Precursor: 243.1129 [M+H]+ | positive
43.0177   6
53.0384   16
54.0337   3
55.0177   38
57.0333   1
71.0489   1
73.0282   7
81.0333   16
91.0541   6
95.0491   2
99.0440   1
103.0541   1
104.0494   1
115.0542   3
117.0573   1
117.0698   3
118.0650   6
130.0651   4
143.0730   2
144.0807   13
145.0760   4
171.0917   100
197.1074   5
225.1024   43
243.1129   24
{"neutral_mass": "242.1055", "candidate_formulas": "C14H14N2O2 (+0.4 ppm), C6H18N4O4S (+3.1 ppm), C9H17F3N2S (-3.4 ppm), C9H15ClN6 (+3.9 ppm), C11H15FN2O3 (-4.3 ppm); 9 CHNOPSFCl formulas within 5 ppm", "formula": "C14H14N2O2", "fragments": "225.1024 C14H13N2O+, 171.0917 C11H11N2+, 81.0333 C5H5O+, 55.0177 C3H3O+, 53.0384 C4H5+", "neutral_losses": "H2O (water) to 225.1024", "groups": "carboxylic acid; benzene ring; pyrazole", "smiles": "C1(C(=O)O)CCC1n1cc(-c2ccccc2)cn1", "name": "2-(4-phenyl-1H-pyrazol-1-yl)cyclobutane-1-carboxylic acid", "instrument": "Orbitrap ID-X, MSn scans merged into one pseudo-MS2", "collision_energy": "NCE 20/30/40/60 merged"}
